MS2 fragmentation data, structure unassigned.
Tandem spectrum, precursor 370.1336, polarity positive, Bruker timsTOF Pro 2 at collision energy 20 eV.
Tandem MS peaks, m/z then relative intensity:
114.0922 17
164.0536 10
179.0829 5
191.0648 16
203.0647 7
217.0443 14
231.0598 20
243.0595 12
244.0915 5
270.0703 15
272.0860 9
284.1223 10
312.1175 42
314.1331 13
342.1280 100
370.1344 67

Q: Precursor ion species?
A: [M+H]+
Q: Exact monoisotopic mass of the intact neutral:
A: 369.1259
Q: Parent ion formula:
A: C18H20N5O2S+
Q: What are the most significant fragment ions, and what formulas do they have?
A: 217.0443 C11H9N2OS+; 191.0648 C10H11N2S+
Q: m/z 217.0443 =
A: C11H9N2OS+
Q: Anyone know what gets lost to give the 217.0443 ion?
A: C7H11N3O
Q: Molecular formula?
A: C18H19N5O2S
Q: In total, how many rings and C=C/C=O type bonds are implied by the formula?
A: 12
Q: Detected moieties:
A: amide, benzene ring, thiazole
Q: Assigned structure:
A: Cc1ccc(-c2csc(NC(=O)c3cn(CC4(C)COC4)nn3)n2)cc1
Q: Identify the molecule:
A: 1-[(3-methyloxetan-3-yl)methyl]-N-[4-(4-methylphenyl)-1,3-thiazol-2-yl]-1H-1,2,3-triazole-4-carboxamide
